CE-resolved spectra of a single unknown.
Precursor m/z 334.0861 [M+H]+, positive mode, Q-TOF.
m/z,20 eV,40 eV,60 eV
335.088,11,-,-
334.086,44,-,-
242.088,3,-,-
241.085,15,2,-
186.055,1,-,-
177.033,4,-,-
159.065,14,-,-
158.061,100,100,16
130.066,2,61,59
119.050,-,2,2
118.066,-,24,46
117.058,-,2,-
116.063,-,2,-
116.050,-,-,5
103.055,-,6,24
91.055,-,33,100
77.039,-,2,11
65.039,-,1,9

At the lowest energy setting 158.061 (C10H8NO+) is the base peak; at the highest, 91.055 (C7H7+) is.
- Major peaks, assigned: 158.061 C10H8NO+; 130.066 C9H8N+; 118.066 C8H8N+; 91.055 C7H7+; 77.039 C6H5+
- Neutral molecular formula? C15H15N3O4S
- Connectivity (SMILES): CCS(=O)(=O)Cc1noc(-c2cc(-c3ccc(C)cc3)no2)n1
